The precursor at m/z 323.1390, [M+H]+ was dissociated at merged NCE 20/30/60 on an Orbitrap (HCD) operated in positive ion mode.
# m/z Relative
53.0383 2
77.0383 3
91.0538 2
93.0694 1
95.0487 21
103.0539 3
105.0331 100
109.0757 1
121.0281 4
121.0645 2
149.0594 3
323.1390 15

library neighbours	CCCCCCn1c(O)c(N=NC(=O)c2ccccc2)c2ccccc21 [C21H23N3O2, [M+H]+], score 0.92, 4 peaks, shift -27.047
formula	C19H18N2O3
smiles	N#CCCN(CC1COc2ccccc2O1)C(=O)c1ccccc1
